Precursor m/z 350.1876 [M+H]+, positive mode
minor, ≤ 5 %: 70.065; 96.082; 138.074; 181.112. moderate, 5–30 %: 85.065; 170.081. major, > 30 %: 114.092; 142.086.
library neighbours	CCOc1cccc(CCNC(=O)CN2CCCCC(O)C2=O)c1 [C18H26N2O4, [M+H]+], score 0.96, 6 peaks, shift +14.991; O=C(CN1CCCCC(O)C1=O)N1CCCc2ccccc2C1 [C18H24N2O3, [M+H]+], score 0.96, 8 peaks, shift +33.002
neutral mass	349.1802
candidate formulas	C18H24FN3O3 (+0.4 ppm), C14H28F4NO2P (+2.7 ppm), C13H25ClFN7O (+2.9 ppm), C15H28ClN3O4 (+10.0 ppm); 38 CHNOPSFCl formulas within 10 ppm
formula	C18H24FN3O3
smiles	O=C(CN1CCCCC(O)C1=O)N1CCN(c2ccc(F)cc2)CC1
instrument	Bruker timsTOF Pro 2
collision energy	40 eV
ccs	261.2
